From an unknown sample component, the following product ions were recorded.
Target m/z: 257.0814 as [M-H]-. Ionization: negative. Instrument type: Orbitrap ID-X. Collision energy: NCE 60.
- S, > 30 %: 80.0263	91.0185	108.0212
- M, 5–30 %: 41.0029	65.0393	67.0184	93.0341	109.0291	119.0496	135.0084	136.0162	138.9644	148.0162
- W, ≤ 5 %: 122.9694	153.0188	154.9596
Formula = C15H14O4
Name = O-Desmethylangolensin
Smiles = CC(C(=O)c1ccc(O)cc1O)c1ccc(O)cc1
